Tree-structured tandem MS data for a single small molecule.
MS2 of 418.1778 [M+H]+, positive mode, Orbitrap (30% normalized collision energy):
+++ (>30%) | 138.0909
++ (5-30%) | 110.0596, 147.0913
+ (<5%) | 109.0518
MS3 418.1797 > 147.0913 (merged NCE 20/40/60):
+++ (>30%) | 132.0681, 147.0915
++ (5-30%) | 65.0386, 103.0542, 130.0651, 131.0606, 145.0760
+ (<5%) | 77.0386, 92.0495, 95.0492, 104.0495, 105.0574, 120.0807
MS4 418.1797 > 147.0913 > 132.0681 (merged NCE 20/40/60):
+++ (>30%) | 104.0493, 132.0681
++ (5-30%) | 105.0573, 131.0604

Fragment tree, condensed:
C21H28N3O4S+ -(C12H17NO4S)-> C9H11N2+ -(CH3)-> C8H8N2+
FORMULA: C21H27N3O4S
SMILES: c1(OCC)ccccc1NC(=O)Nc1ccc2c(c1)CCCN2S(=O)(=O)CCC
